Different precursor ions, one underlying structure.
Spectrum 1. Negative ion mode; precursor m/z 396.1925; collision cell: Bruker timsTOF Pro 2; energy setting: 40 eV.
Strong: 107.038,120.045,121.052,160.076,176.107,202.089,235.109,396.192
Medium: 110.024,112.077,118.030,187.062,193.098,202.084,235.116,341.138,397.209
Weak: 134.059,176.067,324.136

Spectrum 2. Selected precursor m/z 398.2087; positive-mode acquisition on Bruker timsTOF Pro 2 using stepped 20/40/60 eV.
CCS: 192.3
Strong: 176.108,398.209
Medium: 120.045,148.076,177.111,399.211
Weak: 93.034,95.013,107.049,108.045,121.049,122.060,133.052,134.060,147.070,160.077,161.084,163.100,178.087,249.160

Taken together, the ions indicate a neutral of 397.1998 from 396.1925 as [M-H]-; 397.2014 from 398.2087 as [M+H]+.
Q: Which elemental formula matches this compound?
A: C22H27N3O4
Q: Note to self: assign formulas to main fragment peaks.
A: from the [M+H]+ precursor, 176.108 C11H14NO+, 148.076 C9H10NO+, 134.060 C8H8NO+, 120.045 C7H6NO+, 95.013 C5H3O2+
Q: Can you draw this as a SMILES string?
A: C1CN(C(=O)c2ccco2)CCC1NC(=O)CN1CC(C)(C)Oc2ccccc21
